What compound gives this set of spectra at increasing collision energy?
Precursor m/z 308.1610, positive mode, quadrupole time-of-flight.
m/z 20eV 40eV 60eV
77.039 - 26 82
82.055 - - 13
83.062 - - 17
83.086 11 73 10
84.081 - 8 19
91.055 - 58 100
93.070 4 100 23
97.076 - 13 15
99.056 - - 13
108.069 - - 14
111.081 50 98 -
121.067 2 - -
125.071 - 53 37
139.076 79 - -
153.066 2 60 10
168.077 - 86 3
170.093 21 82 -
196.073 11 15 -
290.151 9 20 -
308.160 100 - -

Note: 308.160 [C15H22N3O4+] is the top peak at low CE, replaced by 91.055 [C7H7+] once the energy is high.
Which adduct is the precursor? [M+H]+. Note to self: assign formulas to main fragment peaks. 290.151 C15H20N3O3+, 196.073 C8H10N3O3+, 170.093 C7H12N3O2+, 168.077 C7H10N3O2+, 153.066 C7H9N2O2+, 139.076 C8H11O2+, 125.071 C6H9N2O+, 111.081 C7H11O+. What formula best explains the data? C15H21N3O4. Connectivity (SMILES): O=C(N1CCC(c2n[nH]c(=O)o2)CC1)C12CCCC1OCC2.
